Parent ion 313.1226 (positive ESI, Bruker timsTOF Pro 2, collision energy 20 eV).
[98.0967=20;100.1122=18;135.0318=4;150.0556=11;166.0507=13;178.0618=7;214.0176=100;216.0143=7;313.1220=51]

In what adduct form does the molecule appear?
[M+H]+
Exact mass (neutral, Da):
312.1144
Which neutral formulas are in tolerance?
C14H26ClFS2 (+1.5 ppm), C14H20N2O4S (+3.0 ppm), C9H18F2N6O2S (-8.6 ppm), C14H23ClF2OS (+8.7 ppm); 49 CHNOPSFCl formulas within 10 ppm
Assigned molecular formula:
C14H20N2O4S
Enter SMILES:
COC(=O)Nc1ccc(S(=O)(=O)N2CCC(C)CC2)cc1
